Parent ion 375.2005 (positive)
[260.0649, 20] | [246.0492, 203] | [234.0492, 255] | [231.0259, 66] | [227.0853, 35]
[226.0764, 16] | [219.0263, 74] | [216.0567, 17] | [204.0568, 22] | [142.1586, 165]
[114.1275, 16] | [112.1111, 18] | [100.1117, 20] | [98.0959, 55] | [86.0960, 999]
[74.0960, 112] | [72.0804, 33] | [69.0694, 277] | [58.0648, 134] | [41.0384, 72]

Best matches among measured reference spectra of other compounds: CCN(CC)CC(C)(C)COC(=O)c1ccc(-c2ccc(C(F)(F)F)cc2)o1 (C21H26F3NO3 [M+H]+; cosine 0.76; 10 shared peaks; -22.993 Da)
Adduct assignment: [M+H]+
Neutral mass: 374.1940
Formula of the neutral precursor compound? C20H27FN4S
Major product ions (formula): 246.0492 C12H9FN3S+; 234.0492 C11H9FN3S+; 142.1586 C9H20N+; 86.0960 C5H12N+; 74.0960 C4H12N+; 69.0694 C5H9+; 58.0648 C3H8N+; 41.0384 C3H5+
Candidate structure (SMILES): C(CCN(CC)CC)C(C)Nc1c(C#N)c(SC)nc2ccc(F)cc12
Which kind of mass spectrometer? Orbitrap ID-X
Which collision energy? NCE 60%
